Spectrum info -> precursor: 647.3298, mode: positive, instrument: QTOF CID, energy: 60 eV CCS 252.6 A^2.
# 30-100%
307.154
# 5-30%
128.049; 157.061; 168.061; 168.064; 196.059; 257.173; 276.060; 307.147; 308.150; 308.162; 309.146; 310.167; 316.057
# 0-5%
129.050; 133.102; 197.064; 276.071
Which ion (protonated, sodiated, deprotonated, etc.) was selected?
[2M+Na]+
Which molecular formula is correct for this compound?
C16H20N6O
Precursor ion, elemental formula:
C32H40N12NaO2+
Which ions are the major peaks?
196.059 C8H7N5Na+; 128.049 C9H6N+
Annotation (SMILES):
CC(C)(C)c1nnnn1CC(=O)N(CCC#N)c1ccccc1
Which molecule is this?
2-(5-tert-butyl-1H-1,2,3,4-tetrazol-1-yl)-N-(2-cyanoethyl)-N-phenylacetamide
